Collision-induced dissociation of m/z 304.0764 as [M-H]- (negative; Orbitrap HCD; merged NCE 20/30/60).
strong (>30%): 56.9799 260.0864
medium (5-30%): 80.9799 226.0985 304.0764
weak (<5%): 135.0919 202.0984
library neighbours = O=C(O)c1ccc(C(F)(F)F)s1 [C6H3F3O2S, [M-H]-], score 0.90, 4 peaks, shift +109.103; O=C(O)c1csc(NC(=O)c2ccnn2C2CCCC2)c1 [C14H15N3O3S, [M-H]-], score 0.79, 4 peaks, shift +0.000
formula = C14H15N3O3S
neutral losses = CO2 (carbon dioxide) to 260.0864
name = 5-(1-cyclopentyl-1H-pyrazole-3-amido)thiophene-3-carboxylic acid
smiles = n1(C2CCCC2)ccc(C(=O)Nc2cc(C(=O)O)cs2)n1
